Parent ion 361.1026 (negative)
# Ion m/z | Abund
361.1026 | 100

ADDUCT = [M-H]-
FORMULA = C18H19FN2O3S
INSTRUMENT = Orbitrap ID-X
COLLISION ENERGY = 20% (normalized)
